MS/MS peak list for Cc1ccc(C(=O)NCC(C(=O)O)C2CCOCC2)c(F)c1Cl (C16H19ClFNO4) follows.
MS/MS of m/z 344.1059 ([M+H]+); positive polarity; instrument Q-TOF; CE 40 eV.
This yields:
67.054:8[C5H7+] 77.039:4[C6H5+] 79.055:3[C6H7+] 81.070:4[C6H9+] 83.050:3[C5H7O+] 91.054:4[C7H7+] 93.070:8[C7H9+] 95.049:100[C6H7O+] 95.086:2[C7H11+] 97.065:10[C6H9O+] 111.081:3[C7H11O+] 139.076:7[C8H11O2+] 143.007:6[C7H5ClF+] 171.002:92[C8H5ClFO+] 188.028:3[C8H8ClFNO+]
